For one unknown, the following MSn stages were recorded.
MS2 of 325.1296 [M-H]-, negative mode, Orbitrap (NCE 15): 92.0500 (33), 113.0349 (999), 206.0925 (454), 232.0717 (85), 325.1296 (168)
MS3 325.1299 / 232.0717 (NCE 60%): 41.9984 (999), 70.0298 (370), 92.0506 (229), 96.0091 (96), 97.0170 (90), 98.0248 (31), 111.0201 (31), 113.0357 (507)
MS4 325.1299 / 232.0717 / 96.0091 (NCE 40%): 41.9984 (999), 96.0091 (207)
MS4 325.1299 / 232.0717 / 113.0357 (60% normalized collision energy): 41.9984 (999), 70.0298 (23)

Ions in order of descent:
C17H17N4O3-, minus C6H7N gives C11H10N3O3-, minus C7H8N2O gives C4H2NO2-
C17H17N4O3-, minus C6H7N gives C11H10N3O3-, minus C7H5NO gives C4H5N2O2-
FORMULA: C17H18N4O3
SMILES: O=C(CCC(=O)Nc1ccccc1)NNC(=O)Nc1ccccc1
